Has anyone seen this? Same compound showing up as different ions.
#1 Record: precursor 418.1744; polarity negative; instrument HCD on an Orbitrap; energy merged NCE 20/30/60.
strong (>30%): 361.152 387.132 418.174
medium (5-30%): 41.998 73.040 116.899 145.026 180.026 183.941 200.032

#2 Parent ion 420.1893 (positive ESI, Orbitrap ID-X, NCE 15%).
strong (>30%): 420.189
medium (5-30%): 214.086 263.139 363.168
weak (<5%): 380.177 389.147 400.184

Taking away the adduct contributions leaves 419.1817 from 418.1744 as [M-H]-; 419.1820 from 420.1893 as [M+H]+.
FORMULA	C22H24F3N3O2
FRAGMENTS	from the [M-H]- precursor, 387.132 C21H18F3N2O2-; 361.152 C20H20F3N2O-; 145.026 C7H4F3-; 73.040 C2H5N2O-; 41.998 CNO-
SMILES	CNC(=O)N1CCCC(c2cccc(C(=O)NCc3ccc(C(F)(F)F)cc3)c2)C1
NAME	N-METHYL-3-[3-({[4-(TRIFLUOROMETHYL)PHENYL]METHYL}CARBAMOYL)PHENYL]PIPERIDINE-1-CARBOXAMIDE
